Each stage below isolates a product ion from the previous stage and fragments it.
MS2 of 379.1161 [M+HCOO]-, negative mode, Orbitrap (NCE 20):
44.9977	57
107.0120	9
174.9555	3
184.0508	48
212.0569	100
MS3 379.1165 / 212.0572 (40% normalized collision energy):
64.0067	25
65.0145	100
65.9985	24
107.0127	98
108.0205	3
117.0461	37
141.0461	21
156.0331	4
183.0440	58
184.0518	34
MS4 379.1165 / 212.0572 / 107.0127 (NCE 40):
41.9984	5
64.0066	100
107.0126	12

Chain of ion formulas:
C18H15N6O4-, minus C8H9NO3 gives C10H6N5O-
Formula	C17H14N6O2
Smiles	O=c1c2nnn(-c3ccccc3)c2ncn1Cc1cnoc1C1CC1
